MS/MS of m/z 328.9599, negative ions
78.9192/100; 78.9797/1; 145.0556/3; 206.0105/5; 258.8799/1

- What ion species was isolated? [M-H]-
- Give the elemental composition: C11H11BrN2O3S
- Assign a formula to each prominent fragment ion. 78.9192 Br-
- Characteristic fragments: 78.9192 = bromide
- Groups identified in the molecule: amide; methoxy; furan; thiazole; aryl bromide
- Best-matching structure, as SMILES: COCc1csc(NC(=O)c2oc(Br)cc2C)n1
- Instrument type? Bruker timsTOF Pro 2
- Which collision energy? 40 eV
- CCS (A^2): 168.2
